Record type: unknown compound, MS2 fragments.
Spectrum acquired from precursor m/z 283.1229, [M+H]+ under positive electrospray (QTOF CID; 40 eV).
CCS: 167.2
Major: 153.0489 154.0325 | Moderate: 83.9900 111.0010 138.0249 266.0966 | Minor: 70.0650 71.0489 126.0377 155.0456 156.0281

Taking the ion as [M+H]+, the neutral mass is 283.1229 - 1.0073 = 282.1156 Da.
Of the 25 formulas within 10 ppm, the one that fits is C12H18N4O2S (+2.0 ppm, RDBE 6).
Annotated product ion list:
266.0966 C12H16N3O2S+, loss of ammonia (H3N)
154.0325 C7H8NOS+, loss of C5H11N3O
153.0489 C7H9N2S+, loss of C5H10N2O2
111.0010 C4H3N2S+, loss of C8H16N2O2
83.9900 C3H2NS+, loss of C9H17N3O2
Here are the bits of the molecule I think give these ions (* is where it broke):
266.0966 *C(=O)N1CCC(NC(=O)c2csc(C(C)C)n2)C1
154.0325 *C(=O)c1csc(C(C)C)n1
83.9900 *c1csc(*)n1
These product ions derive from CC(C)c1nc(C(=O)NC2CCN(C(N)=O)C2)cs1, molecular formula C12H18N4O2S.
